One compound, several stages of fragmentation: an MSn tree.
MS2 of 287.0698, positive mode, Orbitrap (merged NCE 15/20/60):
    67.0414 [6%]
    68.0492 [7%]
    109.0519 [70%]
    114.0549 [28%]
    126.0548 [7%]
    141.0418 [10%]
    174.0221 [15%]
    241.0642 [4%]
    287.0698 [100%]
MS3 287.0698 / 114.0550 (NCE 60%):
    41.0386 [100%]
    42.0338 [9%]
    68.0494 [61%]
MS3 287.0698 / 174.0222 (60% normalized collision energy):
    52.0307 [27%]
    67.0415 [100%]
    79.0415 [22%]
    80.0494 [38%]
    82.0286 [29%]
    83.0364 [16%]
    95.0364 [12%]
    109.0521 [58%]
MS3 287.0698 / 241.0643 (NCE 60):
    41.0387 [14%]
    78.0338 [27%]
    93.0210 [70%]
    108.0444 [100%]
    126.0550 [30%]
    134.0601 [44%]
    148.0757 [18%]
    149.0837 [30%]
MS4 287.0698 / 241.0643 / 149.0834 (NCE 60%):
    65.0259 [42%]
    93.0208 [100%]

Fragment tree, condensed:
C11H15N2O5S+, minus C6H7NO3S gives C5H8NO2+
C11H15N2O5S+, minus C5H7NO2 gives C6H8NO3S+
C11H15N2O5S+, minus CH2O2 gives C10H13N2O3S+
adduct: [M+H]+
formula: C11H14N2O5S
smiles: C=CCN(CC(=O)O)S(=O)(=O)c1cncc(OC)c1
